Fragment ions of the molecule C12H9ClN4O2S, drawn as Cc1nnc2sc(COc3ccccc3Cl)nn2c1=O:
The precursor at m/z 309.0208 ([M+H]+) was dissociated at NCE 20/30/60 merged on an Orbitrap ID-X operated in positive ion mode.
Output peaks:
Intense [over 30%]: m/z 57.987, 182.026, 309.021
Moderate [5 to 30%]: m/z 42.034, 69.008, 72.998, 170.955
Faint [up to 5%]: m/z 84.998, 127.019, 144.022, 154.031, 188.966
